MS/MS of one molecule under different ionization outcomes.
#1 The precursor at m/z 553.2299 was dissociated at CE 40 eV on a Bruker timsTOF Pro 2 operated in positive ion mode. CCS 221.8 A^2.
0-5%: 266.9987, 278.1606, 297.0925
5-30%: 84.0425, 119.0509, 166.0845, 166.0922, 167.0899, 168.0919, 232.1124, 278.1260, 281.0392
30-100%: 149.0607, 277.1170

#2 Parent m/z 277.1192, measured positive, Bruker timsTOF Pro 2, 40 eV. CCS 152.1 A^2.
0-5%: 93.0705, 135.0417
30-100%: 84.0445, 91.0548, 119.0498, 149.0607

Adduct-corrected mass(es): 276.1113 from 553.2299 as [2M+H]+, 276.1119 from 277.1192 as [M+H]+.
Formula: C14H16N2O4
Fragments: from the [M+H]+ precursor, 149.0607 C9H9O2+, 119.0498 C8H7O+, 91.0548 C7H7+, 84.0445 C4H6NO+
Smiles: O=C1CCC(C(=O)NCCc2ccc3c(c2)OCO3)N1
